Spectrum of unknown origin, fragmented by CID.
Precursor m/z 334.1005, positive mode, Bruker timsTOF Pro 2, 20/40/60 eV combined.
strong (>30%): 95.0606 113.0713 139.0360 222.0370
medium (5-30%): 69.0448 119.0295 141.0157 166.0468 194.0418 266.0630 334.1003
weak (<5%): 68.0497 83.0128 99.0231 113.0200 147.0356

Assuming [M+H]+, subtracting the adduct gives 334.1005 - 1.0073 = 333.0932 Da for the neutral.
Formula: C16H13F2N3O3, +2.2 ppm, RDBE 11 (one of 72 candidates at 10 ppm).
Fragment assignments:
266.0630 C13H10F2NO3+, loss of C3H4N2
222.0370 C11H6F2NO2+, loss of C5H8N2O
194.0418 C10H6F2NO+, loss of C6H8N2O2
166.0468 C9H6F2N+, loss of C7H8N2O3
113.0713 C5H9N2O+, loss of C11H5F2NO2
95.0606 C5H7N2+, loss of C11H7F2NO3
69.0448 C3H5N2+, loss of C13H9F2NO3
Which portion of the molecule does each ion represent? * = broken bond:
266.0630 *CCOC(=O)Cc1coc(-c2ccc(F)c(F)c2)n1
222.0370 *C(=O)Cc1coc(-c2ccc(F)c(F)c2)n1
194.0418 *Cc1coc(-c2ccc(F)c(F)c2)n1
113.0713 *OCCn1cccn1
Solution: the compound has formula C16H13F2N3O3 and SMILES C(Cn1cccn1)OC(=O)Cc1coc(-c2ccc(F)c(F)c2)n1.
